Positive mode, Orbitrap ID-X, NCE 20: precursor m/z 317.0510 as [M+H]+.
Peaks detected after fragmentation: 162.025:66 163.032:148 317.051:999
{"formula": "C16H13ClN2OS", "smiles": "n1cnc2ccccc2c1SCCOc1ccc(Cl)cc1"}
